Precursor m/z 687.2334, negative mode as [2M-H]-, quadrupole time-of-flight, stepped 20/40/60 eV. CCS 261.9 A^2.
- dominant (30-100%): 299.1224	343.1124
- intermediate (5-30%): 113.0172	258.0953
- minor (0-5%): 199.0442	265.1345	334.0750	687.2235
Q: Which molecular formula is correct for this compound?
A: C18H20N2O3S
Q: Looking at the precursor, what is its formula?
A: C36H39N4O6S2-
Q: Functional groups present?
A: carboxylic acid, amide, benzene ring, thiazole
Q: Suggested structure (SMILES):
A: c1sc(CNC(=O)C2CC2c2ccc(C(C)C)cc2)nc1C(=O)O
